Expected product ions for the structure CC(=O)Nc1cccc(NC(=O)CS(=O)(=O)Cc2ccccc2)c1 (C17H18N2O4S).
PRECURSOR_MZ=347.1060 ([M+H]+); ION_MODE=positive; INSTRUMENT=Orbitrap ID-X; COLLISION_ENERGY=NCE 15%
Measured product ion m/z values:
30-100%: 91.054 241.134 283.144. 5-30%: 151.087 205.097 305.096 347.106. 0-5%: 247.065.
